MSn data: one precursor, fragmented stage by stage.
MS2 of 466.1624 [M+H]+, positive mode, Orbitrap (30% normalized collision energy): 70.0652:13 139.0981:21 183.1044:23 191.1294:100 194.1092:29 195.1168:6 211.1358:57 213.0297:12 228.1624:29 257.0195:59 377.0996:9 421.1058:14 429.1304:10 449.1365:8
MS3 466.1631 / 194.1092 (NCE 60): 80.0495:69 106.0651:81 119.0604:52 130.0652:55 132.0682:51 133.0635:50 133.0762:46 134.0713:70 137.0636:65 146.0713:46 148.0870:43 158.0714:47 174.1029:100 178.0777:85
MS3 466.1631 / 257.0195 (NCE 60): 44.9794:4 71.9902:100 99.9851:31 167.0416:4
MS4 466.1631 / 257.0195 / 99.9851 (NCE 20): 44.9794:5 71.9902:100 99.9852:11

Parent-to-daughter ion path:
C20H23F3N7OS+, minus C10H10F2N4OS gives C10H13FN3+
Based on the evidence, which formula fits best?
C20H22F3N7OS
What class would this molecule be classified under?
Azoles / Thiazoles
Enter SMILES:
Cn1ncc(NC(=O)c2nc(-c3c(F)cccc3F)sc2N)c1N1CCC(N)C(F)CC1
